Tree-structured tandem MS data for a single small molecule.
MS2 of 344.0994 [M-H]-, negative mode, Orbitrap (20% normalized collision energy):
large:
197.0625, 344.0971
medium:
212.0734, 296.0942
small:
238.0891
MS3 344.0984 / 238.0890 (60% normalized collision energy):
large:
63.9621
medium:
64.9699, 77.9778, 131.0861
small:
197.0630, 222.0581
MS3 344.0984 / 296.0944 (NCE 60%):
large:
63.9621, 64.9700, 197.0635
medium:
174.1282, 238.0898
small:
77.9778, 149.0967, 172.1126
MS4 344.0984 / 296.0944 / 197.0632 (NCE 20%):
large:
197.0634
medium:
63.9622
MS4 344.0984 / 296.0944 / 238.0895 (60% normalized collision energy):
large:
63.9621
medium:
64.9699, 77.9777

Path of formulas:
C15H22NO4S2-, minus CH4S gives C14H18NO4S-, minus C4H5NO2 gives C10H13O2S-
C15H22NO4S2-, minus CH4S gives C14H18NO4S-, minus C2H2O2 gives C12H16NO2S-
{"formula": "C15H23NO4S2", "class": "Amino acids, peptides, and analogues", "smiles": "CSCCC(NS(=O)(=O)c1ccc(C(C)(C)C)cc1)C(=O)O"}
